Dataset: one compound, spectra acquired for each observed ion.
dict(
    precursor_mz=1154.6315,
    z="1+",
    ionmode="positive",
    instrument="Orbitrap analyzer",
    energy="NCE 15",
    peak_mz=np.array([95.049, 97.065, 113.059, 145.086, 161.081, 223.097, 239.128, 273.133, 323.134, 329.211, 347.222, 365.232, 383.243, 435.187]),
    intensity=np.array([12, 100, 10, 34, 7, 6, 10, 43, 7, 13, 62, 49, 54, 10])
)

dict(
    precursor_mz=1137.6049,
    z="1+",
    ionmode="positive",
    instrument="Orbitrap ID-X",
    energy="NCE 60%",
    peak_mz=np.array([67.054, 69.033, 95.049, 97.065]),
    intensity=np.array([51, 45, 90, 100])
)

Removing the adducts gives 1136.5977 from 1154.6315 as [M+NH4]+; 1136.5976 from 1137.6049 as [M+H]+.
Top-ranked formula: C55H92O24
Which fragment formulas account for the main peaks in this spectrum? from the [M+NH4]+ precursor, 435.187 C19H31O11+, 383.243 C21H35O6+, 365.232 C21H33O5+, 347.222 C21H31O4+, 329.211 C21H29O3+
Predicted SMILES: COC1CC(OC2CCC3(C)C(=CCC4(O)C3C(O)C(O)C3(C)C(C(C)O)CCC43O)C2)OC(C)C1OC1CC(OC)C(OC2CC(OC)C(OC3OC(C)C(OC4OC(CO)C(O)C(O)C4O)C(OC)C3O)C(C)O2)C(C)O1
Reported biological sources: Hoya carnosa
